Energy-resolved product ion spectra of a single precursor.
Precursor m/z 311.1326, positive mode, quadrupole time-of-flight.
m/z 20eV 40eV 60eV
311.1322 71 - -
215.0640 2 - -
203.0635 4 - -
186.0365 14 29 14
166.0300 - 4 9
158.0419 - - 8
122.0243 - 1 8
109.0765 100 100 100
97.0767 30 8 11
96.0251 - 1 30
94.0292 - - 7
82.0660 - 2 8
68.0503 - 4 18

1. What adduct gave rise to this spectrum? [M+H]+
2. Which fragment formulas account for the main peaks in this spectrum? 186.0365 C8H6F2NO2+, 109.0765 C6H9N2+, 97.0767 C5H9N2+, 68.0503 C4H6N+
3. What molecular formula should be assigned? C14H16F2N4O2
4. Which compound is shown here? 2-(2,2-difluoroethoxy)-N-[(3,5-dimethyl-1H-pyrazol-4-yl)methyl]pyridine-3-carboxamide
5. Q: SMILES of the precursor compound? Cc1n[nH]c(C)c1CNC(=O)c1cccnc1OCC(F)F
